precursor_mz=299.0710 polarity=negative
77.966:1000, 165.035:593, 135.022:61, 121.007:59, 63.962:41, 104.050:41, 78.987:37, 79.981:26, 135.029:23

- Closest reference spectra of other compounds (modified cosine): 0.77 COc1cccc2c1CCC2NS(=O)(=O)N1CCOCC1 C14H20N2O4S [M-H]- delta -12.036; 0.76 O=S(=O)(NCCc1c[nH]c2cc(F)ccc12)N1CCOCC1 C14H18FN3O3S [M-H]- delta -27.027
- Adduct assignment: [M-H]-
- Identify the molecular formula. C12H16N2O5S
- Precursor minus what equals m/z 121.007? C10H10O3
- What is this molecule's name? 4-{[(morpholine-4-sulfonyl)amino]methyl}benzoic acid
- Assigned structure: O=C(O)c1ccc(CNS(=O)(=O)N2CCOCC2)cc1
- MS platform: Bruker timsTOF Pro 2
- CE: 60 eV
- Collision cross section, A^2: 172.2
